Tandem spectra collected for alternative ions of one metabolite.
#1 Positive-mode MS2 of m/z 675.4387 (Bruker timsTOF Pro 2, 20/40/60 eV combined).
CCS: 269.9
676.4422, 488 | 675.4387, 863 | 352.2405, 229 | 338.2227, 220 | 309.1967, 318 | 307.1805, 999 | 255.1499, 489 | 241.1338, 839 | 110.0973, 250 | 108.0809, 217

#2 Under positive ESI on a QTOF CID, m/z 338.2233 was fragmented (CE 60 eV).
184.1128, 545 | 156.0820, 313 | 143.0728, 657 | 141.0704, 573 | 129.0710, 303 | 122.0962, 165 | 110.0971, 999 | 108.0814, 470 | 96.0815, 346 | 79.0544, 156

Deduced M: 337.2157 from 675.4387 as [2M+H]+, 337.2160 from 338.2233 as [M+H]+.
Formula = C21H27N3O
Fragments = from the [2M+H]+ precursor, 309.1967 C20H25N2O+, 307.1805 C20H23N2O+, 255.1499 C16H19N2O+, 241.1338 C15H17N2O+, 110.0973 C7H12N+
Smiles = CCN(C(=O)CN1CCC2(CCN2)CC1)c1cccc2ccccc12
Name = 2-{1,7-diazaspiro[3.5]nonan-7-yl}-N-ethyl-N-(naphthalen-1-yl)acetamide
